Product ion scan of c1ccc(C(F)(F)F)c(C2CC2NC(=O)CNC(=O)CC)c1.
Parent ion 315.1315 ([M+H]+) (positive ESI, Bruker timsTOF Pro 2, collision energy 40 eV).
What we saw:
**S [> 30 %]** 162.072, 165.052, 185.058
**M [5–30 %]** 86.061, 115.055, 116.063, 142.066, 145.045, 153.052, 182.078, 202.084
**W [≤ 5 %]** 183.042
